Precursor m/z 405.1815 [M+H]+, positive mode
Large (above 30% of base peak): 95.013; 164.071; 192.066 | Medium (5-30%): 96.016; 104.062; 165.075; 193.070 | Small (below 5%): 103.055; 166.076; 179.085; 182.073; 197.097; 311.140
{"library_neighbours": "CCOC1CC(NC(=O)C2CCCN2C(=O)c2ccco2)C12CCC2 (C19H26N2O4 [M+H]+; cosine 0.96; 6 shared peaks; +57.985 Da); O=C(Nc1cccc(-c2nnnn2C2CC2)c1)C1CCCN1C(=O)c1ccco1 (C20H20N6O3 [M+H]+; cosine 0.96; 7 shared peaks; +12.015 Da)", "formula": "C24H24N2O4", "fragments": "197.097 C14H13O+; 192.066 C10H10NO3+; 164.071 C9H10NO2+; 104.062 C8H8+; 95.013 C5H3O2+", "smiles": "O=C(NCc1ccc(COc2ccccc2)cc1)C1CCCN1C(=O)c1ccco1", "instrument": "Bruker timsTOF Pro 2", "collision_energy": "stepped 20/40/60 eV", "ccs": "203.8"}
